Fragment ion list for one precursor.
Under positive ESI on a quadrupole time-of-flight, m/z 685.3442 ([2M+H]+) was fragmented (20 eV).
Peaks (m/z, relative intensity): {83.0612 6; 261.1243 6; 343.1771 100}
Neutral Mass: 342.1692
Precursor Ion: C36H45N8O6+
Fragments: 343.1771 C18H23N4O3+; 261.1243 C14H17N2O3+; 83.0612 C4H7N2+
Formula: C18H22N4O3
Rdbe: 10
Groups: carboxylic acid; urea; benzene ring; piperidine; pyrazole
Smiles: C1CN(C(=O)NCc2cnn(C)c2)CCC1c1ccccc1C(=O)O
